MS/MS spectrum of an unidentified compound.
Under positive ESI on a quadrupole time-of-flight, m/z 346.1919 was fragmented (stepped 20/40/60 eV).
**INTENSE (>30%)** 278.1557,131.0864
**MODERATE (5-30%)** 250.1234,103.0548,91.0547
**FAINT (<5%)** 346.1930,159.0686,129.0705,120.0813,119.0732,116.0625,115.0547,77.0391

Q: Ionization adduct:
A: [M+H]+
Q: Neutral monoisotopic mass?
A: 345.1841
Q: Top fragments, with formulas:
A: 278.1557 C19H20NO+, 131.0864 C10H11+, 103.0548 C8H7+
Q: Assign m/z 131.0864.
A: C10H11+
Q: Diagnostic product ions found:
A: 91.0547 = benzyl/tropylium
Q: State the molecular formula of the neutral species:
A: C22H23N3O
Q: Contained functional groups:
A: amide; benzene ring; pyrazole
Q: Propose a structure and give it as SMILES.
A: O=C(NCc1ccc(Cn2cccn2)cc1)C1(c2ccccc2)CCC1
Q: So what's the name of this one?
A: 1-phenyl-N-({4-[(1H-pyrazol-1-yl)methyl]phenyl}methyl)cyclobutane-1-carboxamide
